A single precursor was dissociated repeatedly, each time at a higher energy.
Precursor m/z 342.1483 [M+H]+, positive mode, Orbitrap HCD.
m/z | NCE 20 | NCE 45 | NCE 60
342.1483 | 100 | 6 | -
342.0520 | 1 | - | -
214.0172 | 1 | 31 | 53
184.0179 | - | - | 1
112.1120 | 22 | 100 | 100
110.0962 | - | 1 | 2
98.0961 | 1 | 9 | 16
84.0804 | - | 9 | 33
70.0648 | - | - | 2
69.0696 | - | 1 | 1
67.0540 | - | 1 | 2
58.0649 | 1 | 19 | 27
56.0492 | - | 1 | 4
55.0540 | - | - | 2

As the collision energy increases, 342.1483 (C15H24N3O4S+) gives way to 112.1120 (C7H14N+) as the dominant ion.
fragments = 214.0172 C8H8NO4S+; 112.1120 C7H14N+; 98.0961 C6H12N+; 84.0804 C5H10N+; 58.0649 C3H8N+
formula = C15H23N3O4S
name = Levosulpiride
smiles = CCN1CCCC1CNC(=O)c1cc(S(N)(=O)=O)ccc1OC
